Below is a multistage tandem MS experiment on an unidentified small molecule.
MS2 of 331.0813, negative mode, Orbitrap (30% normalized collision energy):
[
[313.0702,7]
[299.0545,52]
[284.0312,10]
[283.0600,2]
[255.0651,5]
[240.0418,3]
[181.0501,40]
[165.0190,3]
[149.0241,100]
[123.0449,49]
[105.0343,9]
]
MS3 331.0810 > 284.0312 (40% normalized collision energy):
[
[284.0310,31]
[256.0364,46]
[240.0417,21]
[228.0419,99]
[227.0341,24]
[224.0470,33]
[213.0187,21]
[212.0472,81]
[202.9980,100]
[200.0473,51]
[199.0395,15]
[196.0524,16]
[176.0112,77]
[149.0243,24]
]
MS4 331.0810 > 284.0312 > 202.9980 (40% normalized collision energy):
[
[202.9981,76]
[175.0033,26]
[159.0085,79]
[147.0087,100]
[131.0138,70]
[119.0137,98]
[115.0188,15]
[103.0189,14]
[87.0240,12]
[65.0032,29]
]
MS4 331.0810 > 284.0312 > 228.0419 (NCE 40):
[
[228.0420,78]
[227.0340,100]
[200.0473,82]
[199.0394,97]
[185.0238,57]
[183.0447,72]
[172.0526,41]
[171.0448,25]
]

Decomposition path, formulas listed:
C17H15O7- -(C2H7O)-> C15H8O6- -(C2O2)-> C13H8O4-
Q: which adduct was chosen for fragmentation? [M-H]-. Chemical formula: C17H16O7. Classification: Benzene and substituted derivatives / Benzophenones. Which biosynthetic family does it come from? Polyketides > Aromatic polyketides > Benzophenones. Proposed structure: COC(=O)c1cc(OC)cc(O)c1C(=O)c1c(O)cc(C)cc1O. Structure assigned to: Isosulochrin. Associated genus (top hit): Pestalotiopsis.
